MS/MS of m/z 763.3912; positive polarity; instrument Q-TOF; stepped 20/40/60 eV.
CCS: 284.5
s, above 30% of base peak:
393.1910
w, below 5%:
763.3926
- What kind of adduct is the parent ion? [2M+Na]+
- Which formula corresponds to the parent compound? C20H26N4O3
